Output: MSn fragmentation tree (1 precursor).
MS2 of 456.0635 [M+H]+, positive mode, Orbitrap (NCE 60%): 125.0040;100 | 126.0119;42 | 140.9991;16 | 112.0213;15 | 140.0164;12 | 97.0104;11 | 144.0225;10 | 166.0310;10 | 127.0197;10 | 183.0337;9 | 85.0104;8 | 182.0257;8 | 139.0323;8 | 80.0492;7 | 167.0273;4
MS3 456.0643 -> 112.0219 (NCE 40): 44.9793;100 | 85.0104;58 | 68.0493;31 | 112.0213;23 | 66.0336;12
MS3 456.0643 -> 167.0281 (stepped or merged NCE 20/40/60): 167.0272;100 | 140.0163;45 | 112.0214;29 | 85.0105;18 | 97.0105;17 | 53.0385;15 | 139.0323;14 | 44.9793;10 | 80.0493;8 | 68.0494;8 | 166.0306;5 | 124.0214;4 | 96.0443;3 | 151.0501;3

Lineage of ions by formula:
C16H18N5O7S2+ -(C11H12N4O7S)-> C5H6NS+
C16H18N5O7S2+ -(C9H11N3O6S)-> C7H7N2OS+
{"formula": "C16H17N5O7S2", "class": "Organoheterocyclic compounds > Lactams > Beta lactams", "np_class": "Amino acids and Peptides / β-lactams / Cephalosporins", "smiles": "CON=C(C(=O)NC1C(=O)N2C(C(=O)O)=C(COC(C)=O)CSC12)c1csc(N)n1", "name": "cefotaxime"}
